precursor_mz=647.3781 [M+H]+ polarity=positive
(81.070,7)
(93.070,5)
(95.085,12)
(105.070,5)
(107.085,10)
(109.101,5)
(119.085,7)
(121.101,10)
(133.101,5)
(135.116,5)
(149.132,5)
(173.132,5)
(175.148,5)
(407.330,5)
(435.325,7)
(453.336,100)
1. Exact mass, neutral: 646.3717
2. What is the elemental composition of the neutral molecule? C36H54O10
3. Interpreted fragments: 453.336 C30H45O3+; 107.085 C8H11+; 95.085 C7H11+
4. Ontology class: Prenol lipids
5. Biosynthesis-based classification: Terpenoids > Triterpenoids > Oleanane triterpenoids
6. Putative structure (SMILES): CC1(C(=O)O)CCC2(C)CCC3(C)C(=CC(=O)C4C5(C)CCC(OC6OC(C(=O)O)C(O)C(O)C6O)C(C)(C)C5CCC43C)C2C1
7. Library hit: Monoglucuronylglycyrrhetinic acid
8. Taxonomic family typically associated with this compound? Fabaceae
9. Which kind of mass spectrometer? Orbitrap ID-X, MSn scans merged into one pseudo-MS2
10. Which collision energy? NCE 20/30/40/60 merged
